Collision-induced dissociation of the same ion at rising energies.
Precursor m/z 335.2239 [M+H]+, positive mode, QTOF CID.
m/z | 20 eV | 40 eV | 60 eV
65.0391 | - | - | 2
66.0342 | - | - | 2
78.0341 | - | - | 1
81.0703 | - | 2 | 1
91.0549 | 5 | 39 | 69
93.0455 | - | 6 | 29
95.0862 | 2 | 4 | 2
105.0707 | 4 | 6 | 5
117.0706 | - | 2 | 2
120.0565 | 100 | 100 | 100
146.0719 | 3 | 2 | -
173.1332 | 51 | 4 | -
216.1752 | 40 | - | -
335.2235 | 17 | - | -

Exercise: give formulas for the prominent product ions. 216.1752 C15H22N+, 173.1332 C13H17+, 120.0565 C6H6N3+, 91.0549 C7H7+
So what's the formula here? C21H26N4
Give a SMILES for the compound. C1CCCCC1C(NC(C)c1nnc2ccccn12)c1ccccc1
